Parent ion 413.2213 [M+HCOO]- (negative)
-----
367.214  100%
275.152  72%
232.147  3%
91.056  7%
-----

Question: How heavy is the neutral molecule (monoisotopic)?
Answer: 368.2212
Question: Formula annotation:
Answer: C21H28N4O2
Question: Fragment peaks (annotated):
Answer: 367.214 C21H27N4O2-, 275.152 C14H19N4O2-, 91.056 C7H7-
Question: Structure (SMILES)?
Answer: CCc1[nH]ncc1C(=O)N1CC(C)C(CCNC(=O)Cc2ccccc2)C1
Question: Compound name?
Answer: rac-N-{2-[(3R,4R)-1-(5-ethyl-1H-pyrazole-4-carbonyl)-4-methylpyrrolidin-3-yl]ethyl}-2-phenylacetamide
Question: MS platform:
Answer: Bruker timsTOF Pro 2
Question: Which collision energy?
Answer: 20/40/60 eV combined
Question: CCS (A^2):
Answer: 194.5
